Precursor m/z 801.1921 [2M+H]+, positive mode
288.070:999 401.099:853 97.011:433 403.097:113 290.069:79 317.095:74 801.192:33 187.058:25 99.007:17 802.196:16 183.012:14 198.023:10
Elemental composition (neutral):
C20H20N2O3S2
Peak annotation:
317.095 C16H17N2O3S+; 97.011 C5H5S+
Enter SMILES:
Cc1ccc(S(=O)(=O)NCc2ccccc2)cc1C(=O)NCc1cccs1
Instrument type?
Bruker timsTOF Pro 2
Which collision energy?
20/40/60 eV combined
Collision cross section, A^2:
252.4
